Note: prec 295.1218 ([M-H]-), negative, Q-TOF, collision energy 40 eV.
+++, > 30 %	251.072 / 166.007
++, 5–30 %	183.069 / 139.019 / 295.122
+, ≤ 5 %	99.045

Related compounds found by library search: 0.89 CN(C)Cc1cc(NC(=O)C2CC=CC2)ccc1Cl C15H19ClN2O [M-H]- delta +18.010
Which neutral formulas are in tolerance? C15H21ClN2O2 (-0.3 ppm), C13H25FO2S2 (+3.6 ppm), C8H17F5N4O2 (+6.4 ppm), C10H21FN4O3S (-9.3 ppm); 27 CHNOPSFCl formulas within 10 ppm
Molecular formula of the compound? C15H21ClN2O2
Canonical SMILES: CN(C)Cc1cc(NC(=O)C2CCCOC2)ccc1Cl
